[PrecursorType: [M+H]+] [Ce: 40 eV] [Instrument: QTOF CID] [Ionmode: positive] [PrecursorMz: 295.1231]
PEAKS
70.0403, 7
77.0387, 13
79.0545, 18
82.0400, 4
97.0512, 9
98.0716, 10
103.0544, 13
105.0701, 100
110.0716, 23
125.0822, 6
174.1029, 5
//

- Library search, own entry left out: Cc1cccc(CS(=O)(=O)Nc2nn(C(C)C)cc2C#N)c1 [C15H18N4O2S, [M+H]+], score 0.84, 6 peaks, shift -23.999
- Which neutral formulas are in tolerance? C13H24ClO3P (+2.3 ppm), C13H18N4O2S (+2.6 ppm), C11H23N2O3PS (-3.0 ppm); 32 CHNOPSFCl formulas within 10 ppm
- State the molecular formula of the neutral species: C13H18N4O2S
- Fragment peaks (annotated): 110.0716 C5H8N3+, 105.0701 C8H9+, 103.0544 C8H7+, 98.0716 C4H8N3+, 77.0387 C6H5+
- Diagnostic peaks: 77.0387 = phenyl
- Structure, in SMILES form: CCn1cnnc1CNS(=O)(=O)c1cc(C)ccc1C
- What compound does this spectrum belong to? N-[(4-ethyl-4H-1,2,4-triazol-3-yl)methyl]-2,5-dimethylbenzene-1-sulfonamide
